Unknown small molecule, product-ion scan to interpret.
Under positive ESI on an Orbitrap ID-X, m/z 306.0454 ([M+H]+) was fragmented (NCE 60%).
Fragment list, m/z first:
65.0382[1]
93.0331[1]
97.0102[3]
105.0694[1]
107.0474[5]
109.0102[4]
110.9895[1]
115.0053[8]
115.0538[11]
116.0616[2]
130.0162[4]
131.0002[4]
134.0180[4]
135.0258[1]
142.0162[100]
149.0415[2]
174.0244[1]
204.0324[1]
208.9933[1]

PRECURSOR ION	C14H13ClN3OS+
FRAGMENTS	142.0162 C5H5ClN3+, 134.0180 C8H6S+, 130.0162 C4H5ClN3+, 115.0053 C4H4ClN2+, 109.0102 C6H5S+, 107.0474 C5H5N3+, 97.0102 C5H5S+
FORMULA	C14H12ClN3OS
SMILES	c1(NCC(c2ccsc2)c2ccco2)ncc(Cl)cn1
